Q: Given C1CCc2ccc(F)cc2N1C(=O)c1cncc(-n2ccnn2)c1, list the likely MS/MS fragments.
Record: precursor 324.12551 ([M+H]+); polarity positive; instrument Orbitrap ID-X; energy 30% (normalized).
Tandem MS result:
135.05528 7 C7H7N2O+
145.03963 38 C8H5N2O+
147.05522 100 C8H7N2O+
150.07135 9 C9H9FN+
201.04575 5
248.08192 6
255.09279 8 C15H12FN2O+
256.10071 9
276.11327 29
279.09302 5
296.11951 29
324.12559 25 C17H15FN5O+
